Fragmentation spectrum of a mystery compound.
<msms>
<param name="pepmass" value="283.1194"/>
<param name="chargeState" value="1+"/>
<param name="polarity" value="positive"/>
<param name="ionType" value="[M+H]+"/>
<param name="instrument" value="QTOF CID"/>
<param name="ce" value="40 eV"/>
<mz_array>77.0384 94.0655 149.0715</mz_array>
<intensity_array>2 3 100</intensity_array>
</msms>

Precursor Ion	C15H15N4O2+
Fragments	149.0715 C8H9N2O+
Diagnostic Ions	77.0384 = phenyl
Formula	C15H14N4O2
Rdbe	11
Smiles	N#Cc1ccc(O)c(NC(=O)c2[nH]nc3c2CCCC3)c1
